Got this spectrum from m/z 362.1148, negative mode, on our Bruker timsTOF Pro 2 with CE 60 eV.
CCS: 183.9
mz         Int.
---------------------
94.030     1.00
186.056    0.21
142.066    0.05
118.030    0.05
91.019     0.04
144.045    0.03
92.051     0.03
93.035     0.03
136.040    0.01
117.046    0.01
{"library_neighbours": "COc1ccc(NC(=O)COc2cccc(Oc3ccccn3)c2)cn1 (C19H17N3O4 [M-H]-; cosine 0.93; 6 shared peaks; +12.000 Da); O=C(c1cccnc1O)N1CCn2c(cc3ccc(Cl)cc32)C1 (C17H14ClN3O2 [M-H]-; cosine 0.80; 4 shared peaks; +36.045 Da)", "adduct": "[M-H]-", "neutral_mass": "363.1219", "formula": "C20H17N3O4", "smiles": "NC(=O)c1ccc(NC(=O)COc2cccc(Oc3ccccn3)c2)cc1"}
